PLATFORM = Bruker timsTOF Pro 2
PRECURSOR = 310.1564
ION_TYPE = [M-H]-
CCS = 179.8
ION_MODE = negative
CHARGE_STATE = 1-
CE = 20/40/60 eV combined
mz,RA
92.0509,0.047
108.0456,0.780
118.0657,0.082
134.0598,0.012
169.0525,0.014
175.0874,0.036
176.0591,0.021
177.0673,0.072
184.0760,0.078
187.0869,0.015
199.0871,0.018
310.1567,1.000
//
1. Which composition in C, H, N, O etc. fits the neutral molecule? C18H21N3O2
2. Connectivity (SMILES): Cc1cc(O)nc(C(=O)N2CCCN(c3ccccc3)CC2)c1
